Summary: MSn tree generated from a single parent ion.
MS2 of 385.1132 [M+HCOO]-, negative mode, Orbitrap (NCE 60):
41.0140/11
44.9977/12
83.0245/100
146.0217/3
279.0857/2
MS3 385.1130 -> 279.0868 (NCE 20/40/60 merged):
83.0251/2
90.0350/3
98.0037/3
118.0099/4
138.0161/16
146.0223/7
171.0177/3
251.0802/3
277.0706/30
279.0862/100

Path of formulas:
C16H16F3N4O4- -(C3H6O4)-> C13H10F3N4-
So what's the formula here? C15H15F3N4O2. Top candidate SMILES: Cc1nc(C2(NC(=O)c3ccc(C(F)(F)F)nc3)CCCC2)no1.
